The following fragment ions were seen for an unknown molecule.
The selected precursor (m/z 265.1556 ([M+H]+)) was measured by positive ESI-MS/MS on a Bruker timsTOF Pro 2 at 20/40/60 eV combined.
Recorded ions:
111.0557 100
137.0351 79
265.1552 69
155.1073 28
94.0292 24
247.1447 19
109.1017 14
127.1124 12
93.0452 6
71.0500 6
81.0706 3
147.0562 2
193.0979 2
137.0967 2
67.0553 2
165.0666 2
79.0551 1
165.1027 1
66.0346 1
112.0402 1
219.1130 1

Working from [M+H]+: M = 265.1556 - 1.0073 = 264.1483 Da.
Of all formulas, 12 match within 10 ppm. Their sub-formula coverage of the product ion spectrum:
C7H20N8OS +0.9 ppm, 33%
C14H20N2O3 +3.5 ppm, 95%
C8H21N6O2P +7.4 ppm, 51%
C7H17FN8O2 +9.4 ppm, 36%
In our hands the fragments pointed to C14H20N2O3: +3.5 ppm, RDBE 6.
The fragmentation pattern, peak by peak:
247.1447 C14H19N2O2+, loss of water (H2O)
155.1073 C9H15O2+, loss of C5H6N2O
137.0351 C6H5N2O2+, loss of C8H16O
127.1124 C8H15O+, loss of C6H6N2O2
111.0557 C5H7N2O+, loss of C9H14O2
109.1017 C8H13+, loss of C6H8N2O3
94.0292 C5H4NO+, loss of C9H17NO2
93.0452 C5H5N2+, loss of C9H16O3
71.0500 C4H7O+, loss of C10H14N2O2
Fragments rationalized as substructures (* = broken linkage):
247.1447 *c1cccnc1NC(=O)C1CCCOC1C(C)C
155.1073 *C(=O)C1CCCOC1C(C)C
137.0351 *C(=O)Nc1ncccc1O
127.1124 *C1CCCOC1C(C)C
Result: N-(3-hydroxypyridin-2-yl)-2-(propan-2-yl)oxane-3-carboxamide | C14H20N2O3 | CC(C)C1OCCCC1C(=O)Nc1ncccc1O
